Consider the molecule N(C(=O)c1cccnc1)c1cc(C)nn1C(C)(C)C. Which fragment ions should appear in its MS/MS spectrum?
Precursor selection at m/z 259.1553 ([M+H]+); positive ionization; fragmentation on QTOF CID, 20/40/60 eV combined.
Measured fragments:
strong (>30%): 203.093 185.082 78.034 106.028
medium (5-30%): 80.050 105.046
